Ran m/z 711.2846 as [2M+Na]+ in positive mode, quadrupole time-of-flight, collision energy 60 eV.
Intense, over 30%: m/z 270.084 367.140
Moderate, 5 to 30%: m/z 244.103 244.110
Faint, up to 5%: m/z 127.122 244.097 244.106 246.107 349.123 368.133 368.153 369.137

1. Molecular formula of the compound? C17H20N4O4
2. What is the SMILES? CC(=O)Nc1cccc(CNC(=O)CNC(=O)NCc2ccco2)c1
